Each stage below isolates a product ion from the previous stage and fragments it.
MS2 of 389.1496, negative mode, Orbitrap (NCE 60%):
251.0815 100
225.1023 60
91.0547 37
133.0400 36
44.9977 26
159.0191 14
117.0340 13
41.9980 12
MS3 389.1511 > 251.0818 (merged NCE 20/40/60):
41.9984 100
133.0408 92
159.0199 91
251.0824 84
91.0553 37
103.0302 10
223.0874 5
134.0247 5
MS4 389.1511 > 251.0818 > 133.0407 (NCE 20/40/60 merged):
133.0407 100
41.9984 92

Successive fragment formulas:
C23H21N2O4- -(C8H10O2)-> C15H11N2O2- -(C8H6O)-> C7H5N2O-
1. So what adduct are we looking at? [M+HCOO]-
2. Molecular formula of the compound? C22H20N2O2
3. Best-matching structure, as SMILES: Cc1ccccc1C(=O)Nc1cccc(NC(=O)Cc2ccccc2)c1
